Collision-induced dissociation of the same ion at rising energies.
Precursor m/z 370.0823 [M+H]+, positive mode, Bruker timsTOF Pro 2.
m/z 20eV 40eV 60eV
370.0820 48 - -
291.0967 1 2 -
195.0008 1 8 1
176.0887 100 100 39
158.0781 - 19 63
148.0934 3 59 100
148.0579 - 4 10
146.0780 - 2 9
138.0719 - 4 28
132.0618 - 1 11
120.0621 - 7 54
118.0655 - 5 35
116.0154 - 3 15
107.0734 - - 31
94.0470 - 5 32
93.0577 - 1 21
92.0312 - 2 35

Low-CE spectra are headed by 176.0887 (C8H12F2NO+); high-CE spectra are headed by 148.0934 (C7H12F2N+).
{"fragments": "176.0887 C8H12F2NO+, 158.0781 C8H10F2N+, 148.0934 C7H12F2N+, 148.0579 C6H8F2NO+, 138.0719 C8H9FN+, 132.0618 C6H8F2N+, 120.0621 C5H8F2N+, 94.0470 C3H6F2N+", "formula": "C11H17F2N5O3S2", "smiles": "CS(=O)(=O)Nc1nnc(NC(=O)C2CCN(CC(F)F)CC2)s1"}
